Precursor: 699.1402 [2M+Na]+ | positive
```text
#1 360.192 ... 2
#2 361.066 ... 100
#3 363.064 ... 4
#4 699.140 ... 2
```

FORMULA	C15H18N2O3S2
INSTRUMENT	Bruker timsTOF Pro 2
COLLISION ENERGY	20 eV
CCS	250.6
